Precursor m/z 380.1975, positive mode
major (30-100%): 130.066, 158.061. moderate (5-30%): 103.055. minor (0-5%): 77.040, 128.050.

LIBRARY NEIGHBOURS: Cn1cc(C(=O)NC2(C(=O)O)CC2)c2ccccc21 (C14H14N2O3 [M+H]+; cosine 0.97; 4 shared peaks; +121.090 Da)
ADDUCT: [M+H]+
NEUTRAL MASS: 379.1896
FORMULA: C22H25N3O3
FRAGMENTS: 158.061 C10H8NO+; 130.066 C9H8N+; 128.050 C9H6N+; 77.040 C6H5+
DIAGNOSTIC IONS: 130.066 = indolylmethyl (quinolinium); 77.040 = phenyl
SMILES: Cc1cc(C(=O)NC2CCN(C(=O)c3cn(C)c4ccccc34)CC2)c(C)o1
NAME: 2,5-dimethyl-N-[1-(1-methyl-1H-indole-3-carbonyl)piperidin-4-yl]furan-3-carboxamide
INSTRUMENT: Bruker timsTOF Pro 2
COLLISION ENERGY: 60 eV
CCS: 199.3
